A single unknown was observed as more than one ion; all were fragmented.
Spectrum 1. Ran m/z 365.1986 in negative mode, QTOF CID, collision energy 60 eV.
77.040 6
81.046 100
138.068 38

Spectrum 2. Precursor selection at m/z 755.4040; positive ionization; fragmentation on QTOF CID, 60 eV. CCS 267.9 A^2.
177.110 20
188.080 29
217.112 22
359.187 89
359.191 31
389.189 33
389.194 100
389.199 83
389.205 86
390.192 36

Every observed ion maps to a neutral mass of 366.2059 from 365.1986 as [M-H]-, 366.2074 from 755.4040 as [2M+Na]+.
{"formula": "C21H26N4O2", "fragments": "from the [M-H]- precursor, 138.068 C6H8N3O-, 81.046 C4H5N2-, 77.040 C6H5-", "smiles": "Cc1cc(C(=O)N(C)C2CN(C(=O)CC3CC3Cc3ccccc3)C2)[nH]n1", "name": "rac-N-(1-{2-[(1R,2R)-2-benzylcyclopropyl]acetyl}azetidin-3-yl)-N,3-dimethyl-1H-pyrazole-5-carboxamide"}
